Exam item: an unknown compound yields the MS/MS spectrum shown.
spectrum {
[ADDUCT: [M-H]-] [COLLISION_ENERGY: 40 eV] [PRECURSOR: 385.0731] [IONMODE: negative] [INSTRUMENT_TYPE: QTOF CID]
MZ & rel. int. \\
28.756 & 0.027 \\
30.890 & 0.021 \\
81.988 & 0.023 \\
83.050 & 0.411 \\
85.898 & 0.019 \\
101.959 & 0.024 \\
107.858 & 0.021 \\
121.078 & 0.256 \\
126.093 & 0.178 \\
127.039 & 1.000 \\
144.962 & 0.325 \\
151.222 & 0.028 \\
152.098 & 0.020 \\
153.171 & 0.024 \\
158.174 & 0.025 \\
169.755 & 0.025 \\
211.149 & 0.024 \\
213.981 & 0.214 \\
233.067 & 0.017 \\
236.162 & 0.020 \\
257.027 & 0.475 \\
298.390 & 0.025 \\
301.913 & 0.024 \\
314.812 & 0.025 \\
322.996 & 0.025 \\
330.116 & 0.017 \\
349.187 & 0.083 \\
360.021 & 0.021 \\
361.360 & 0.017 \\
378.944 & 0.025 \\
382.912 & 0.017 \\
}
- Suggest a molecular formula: C17H20Cl2N2O4
- Structure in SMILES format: CC(CC(=O)O)CC(=O)N1CCN(C(=O)c2cc(Cl)cc(Cl)c2)CC1
